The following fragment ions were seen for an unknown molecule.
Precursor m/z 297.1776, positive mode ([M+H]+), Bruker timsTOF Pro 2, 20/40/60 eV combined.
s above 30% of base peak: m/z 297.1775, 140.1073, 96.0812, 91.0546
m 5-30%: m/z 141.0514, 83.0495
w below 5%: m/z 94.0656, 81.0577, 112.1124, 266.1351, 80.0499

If [M+H]+ is correct, the neutral compound is 297.1776 - 1.0073 = 296.1703 Da.
Filtering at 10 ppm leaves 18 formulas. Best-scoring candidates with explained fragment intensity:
C16H22F2N2O +1.0 ppm, 100%
C11H20N8O2 -2.0 ppm, 88%
C12H29N2O2PS +5.4 ppm, 69%
Given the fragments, C16H22F2N2O is the most plausible formula (+1.0 ppm; RDBE 6).
Main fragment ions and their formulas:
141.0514 C8H7F2+, loss of C8H16N2O
140.1073 C8H14NO+, loss of C8H9F2N
96.0812 C6H10N+, loss of C10H13F2NO
94.0656 C6H8N+, loss of C10H15F2NO
91.0546 C7H7+, loss of C9H16F2N2O; benzyl/tropylium
83.0495 C5H7O+, loss of C11H16F2N2
81.0577 C5H7N+, loss of C11H16F2NO
Likely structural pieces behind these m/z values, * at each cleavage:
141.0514 *C(c1ccccc1)C(F)F
140.1073 *C(=O)CC1CCN(C)CC1
96.0812 *C1CCN(C)CC1
94.0656 *CC1CCN(*)CC1
So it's CN1CCC(CC(=O)NC(c2ccccc2)C(F)F)CC1, which fits C16H22F2N2O.
